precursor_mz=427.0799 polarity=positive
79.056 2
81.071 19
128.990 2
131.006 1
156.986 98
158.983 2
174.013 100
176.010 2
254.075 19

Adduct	[M+H]+
Formula	C20H18Cl2F2N2O2
Precursor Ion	C20H19Cl2F2N2O2+
Fragments	81.071 C6H9+
Smiles	O=C(NC1CCC(NC(=O)c2ccc(F)cc2Cl)CC1)c1ccc(F)cc1Cl
Instrument	Bruker timsTOF Pro 2
Collision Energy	40 eV
Ccs	199.7
